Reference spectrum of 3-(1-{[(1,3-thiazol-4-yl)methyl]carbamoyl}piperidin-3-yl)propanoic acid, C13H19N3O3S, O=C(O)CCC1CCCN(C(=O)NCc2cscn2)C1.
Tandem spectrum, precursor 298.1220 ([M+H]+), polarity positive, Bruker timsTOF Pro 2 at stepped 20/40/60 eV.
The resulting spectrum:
Big peaks (>30%) | 158.1183 140.1079 96.0815 98.0066 141.0125 298.1225
Mid-size peaks (5-30%) | 138.0924 95.0861
Small peaks (<5%) | 166.0876 123.0812 81.0704 140.0715
